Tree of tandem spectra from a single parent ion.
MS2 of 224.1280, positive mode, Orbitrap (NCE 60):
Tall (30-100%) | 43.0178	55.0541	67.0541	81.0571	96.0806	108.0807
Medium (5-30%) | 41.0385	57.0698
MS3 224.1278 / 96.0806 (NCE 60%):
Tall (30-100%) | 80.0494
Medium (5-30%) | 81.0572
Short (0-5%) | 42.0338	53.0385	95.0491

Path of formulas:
C12H18NO3+, minus C6H8O3 gives C6H10N+
Question: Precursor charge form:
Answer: [M+H]+
Question: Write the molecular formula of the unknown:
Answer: C12H17NO3
Question: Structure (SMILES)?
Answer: Cc1cc(C(=O)O)c(C)n1C1CCOCC1
